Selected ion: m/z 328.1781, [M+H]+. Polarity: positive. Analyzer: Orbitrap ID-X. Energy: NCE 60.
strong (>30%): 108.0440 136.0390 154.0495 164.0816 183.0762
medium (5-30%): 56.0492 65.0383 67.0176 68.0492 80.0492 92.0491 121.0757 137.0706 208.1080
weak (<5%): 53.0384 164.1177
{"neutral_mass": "327.1695", "precursor_ion": "C17H22N5O2+", "fragments": "67.0176 C4H3O+, 56.0492 C3H6N+, 53.0384 C4H5+", "formula": "C17H21N5O2", "smiles": "n1ccccc1N1CCN(C(=O)c2c(C)c(C)nn(C)c2=O)CC1"}
